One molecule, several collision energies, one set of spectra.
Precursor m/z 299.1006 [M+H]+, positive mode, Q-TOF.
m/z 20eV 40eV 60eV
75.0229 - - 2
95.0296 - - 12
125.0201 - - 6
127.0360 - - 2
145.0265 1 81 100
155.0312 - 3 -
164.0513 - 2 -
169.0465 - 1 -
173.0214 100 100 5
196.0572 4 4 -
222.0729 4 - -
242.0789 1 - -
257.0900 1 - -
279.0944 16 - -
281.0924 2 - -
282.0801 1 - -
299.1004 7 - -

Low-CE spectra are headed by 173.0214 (C8H4F3O+); high-CE spectra are headed by 145.0265 (C7H4F3+).
Fragmentation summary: 279.0944 C14H13F2N2O2+; 173.0214 C8H4F3O+; 145.0265 C7H4F3+
What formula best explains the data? C14H13F3N2O2
SMILES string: Cc1noc(C)c1N(C)C(=O)c1ccccc1C(F)(F)F
